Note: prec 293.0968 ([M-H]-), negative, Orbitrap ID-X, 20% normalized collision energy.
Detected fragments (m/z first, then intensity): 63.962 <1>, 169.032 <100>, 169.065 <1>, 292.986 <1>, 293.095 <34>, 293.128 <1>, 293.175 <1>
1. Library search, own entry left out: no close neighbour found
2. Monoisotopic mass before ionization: 294.1038
3. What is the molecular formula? C14H18N2O3S
4. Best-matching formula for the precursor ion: C14H17N2O3S-
5. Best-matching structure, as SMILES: Cc1ccc(S(=O)(=O)Nc2cc(C(C)C)on2)c(C)c1
